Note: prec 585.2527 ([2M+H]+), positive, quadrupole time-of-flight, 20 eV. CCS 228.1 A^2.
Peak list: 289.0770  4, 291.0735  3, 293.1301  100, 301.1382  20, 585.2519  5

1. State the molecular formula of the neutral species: C15H17FN2O3
2. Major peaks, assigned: 293.1301 C15H18FN2O3+
